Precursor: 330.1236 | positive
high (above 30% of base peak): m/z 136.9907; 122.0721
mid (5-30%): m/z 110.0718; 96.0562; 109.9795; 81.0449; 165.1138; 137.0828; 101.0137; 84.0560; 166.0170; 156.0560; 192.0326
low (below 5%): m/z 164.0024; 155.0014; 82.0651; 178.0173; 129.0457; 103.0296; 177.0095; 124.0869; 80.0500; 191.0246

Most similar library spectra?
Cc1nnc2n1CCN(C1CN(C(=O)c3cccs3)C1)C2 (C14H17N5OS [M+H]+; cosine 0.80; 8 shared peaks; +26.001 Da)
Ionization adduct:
[M+H]+
Neutral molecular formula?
C15H16ClN7
What's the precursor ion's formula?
C15H17ClN7+
What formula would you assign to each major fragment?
165.1138 C8H13N4+, 137.0828 C6H9N4+, 136.9907 C6H2ClN2+, 122.0721 C6H8N3+, 110.0718 C5H8N3+, 109.9795 C5HClN+, 96.0562 C4H6N3+, 81.0449 C4H5N2+
Propose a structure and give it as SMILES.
Cc1nnc2n1CCN(C1CN(c3ncc(C#N)cc3Cl)C1)C2
MS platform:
Bruker timsTOF Pro 2
Collision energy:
60 eV
Collision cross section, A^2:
186.8
